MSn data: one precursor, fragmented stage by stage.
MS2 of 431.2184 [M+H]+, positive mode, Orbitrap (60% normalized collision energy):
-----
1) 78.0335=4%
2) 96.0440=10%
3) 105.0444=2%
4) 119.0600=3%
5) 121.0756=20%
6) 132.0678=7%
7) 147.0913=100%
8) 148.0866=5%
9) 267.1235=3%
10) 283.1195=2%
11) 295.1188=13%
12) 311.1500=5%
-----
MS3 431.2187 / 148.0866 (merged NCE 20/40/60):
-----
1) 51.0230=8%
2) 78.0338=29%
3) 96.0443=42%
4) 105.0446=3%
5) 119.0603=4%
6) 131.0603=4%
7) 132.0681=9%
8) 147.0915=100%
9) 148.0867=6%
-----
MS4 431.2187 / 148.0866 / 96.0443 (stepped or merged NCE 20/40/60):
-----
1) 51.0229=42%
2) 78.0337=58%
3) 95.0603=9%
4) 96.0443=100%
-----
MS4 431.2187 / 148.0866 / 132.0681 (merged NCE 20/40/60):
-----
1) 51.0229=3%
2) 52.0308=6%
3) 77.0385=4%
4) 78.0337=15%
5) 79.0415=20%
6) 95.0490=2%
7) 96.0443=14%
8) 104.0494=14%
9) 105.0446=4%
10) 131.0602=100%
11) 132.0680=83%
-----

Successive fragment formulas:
C24H27N6O2+, minus C16H17N3O2 gives C8H10N3+, minus H2N gives C8H8N2+
Formula: C24H26N6O2
Smiles: Cc1cc(N2CCN(c3ccccn3)CC2)n2nc(-c3ccc(OC)c(OC)c3)cc2n1
